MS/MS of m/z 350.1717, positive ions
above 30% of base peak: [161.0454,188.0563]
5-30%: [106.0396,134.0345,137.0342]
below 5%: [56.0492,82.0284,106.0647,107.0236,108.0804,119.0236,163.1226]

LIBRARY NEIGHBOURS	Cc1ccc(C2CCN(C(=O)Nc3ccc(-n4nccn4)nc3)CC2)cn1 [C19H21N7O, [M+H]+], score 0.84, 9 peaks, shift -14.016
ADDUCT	[M+H]+
FORMULA	C18H19N7O
FRAGMENTS	188.0563 C8H6N5O+, 163.1226 C10H15N2+, 134.0345 C6H4N3O+, 106.0396 C5H4N3+, 56.0492 C3H6N+
SMILES	O=C(Nc1ccc(-n2nccn2)nc1)N1CCC(c2cccnc2)CC1
NAME	4-(pyridin-3-yl)-N-[6-(2H-1,2,3-triazol-2-yl)pyridin-3-yl]piperidine-1-carboxamide
INSTRUMENT	Orbitrap ID-X
COLLISION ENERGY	60% (normalized)
